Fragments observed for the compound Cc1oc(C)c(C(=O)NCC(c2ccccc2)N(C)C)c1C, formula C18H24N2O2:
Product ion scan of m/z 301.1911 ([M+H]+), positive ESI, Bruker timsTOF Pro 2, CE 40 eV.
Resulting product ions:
ProductMz | RA
67.0546 | 2.4
95.0495 | 6.5
109.0652 | 5.9
137.0603 | 100.0
